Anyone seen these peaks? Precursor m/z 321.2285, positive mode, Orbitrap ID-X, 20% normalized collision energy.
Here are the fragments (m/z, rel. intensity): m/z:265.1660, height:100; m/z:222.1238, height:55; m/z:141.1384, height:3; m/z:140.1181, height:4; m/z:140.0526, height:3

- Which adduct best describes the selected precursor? [M+H]+
- Can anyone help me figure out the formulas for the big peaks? 265.1660 C13H21N4O2+; 222.1238 C11H16N3O2+; 140.1181 C7H14N3+
- What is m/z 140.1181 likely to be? C7H14N3+
- From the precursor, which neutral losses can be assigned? C4H8 (butene) to 265.1660
- What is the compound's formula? C17H28N4O2
- RDBE: 6
- Identify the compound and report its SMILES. CN1CC(C(=O)Nc2cc(C(C)(C)C)nn2C(C)(C)C)CC1=O
